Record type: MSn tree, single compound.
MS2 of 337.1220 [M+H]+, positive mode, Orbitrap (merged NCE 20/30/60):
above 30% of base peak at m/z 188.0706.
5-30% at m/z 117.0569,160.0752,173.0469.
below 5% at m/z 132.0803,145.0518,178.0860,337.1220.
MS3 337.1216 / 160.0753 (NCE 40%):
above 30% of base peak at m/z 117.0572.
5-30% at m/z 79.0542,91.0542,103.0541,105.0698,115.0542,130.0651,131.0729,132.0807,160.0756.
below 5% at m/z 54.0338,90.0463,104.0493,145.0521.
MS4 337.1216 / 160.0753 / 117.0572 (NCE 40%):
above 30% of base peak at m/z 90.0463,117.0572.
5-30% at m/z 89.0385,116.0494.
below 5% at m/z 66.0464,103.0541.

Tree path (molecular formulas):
C16H21N2O4S+, minus C6H11NO3S gives C10H10NO+, minus C2H3O gives C8H7N+
formula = C16H20N2O4S
smiles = CC1(C)C(=O)Nc2ccc(C(=O)N3CCC(S(C)(=O)=O)C3)cc21
name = 5-(3-methanesulfonylpyrrolidine-1-carbonyl)-3,3-dimethyl-2,3-dihydro-1H-indol-2-one
